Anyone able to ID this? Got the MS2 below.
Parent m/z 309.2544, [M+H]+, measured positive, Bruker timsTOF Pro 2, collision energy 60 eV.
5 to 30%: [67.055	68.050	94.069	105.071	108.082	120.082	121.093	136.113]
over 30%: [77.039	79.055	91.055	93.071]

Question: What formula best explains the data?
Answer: C18H32N2O2
Question: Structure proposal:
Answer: COCC(CC(C)(C)C)NC(=O)N1C2CCC1CC1(CC1)C2
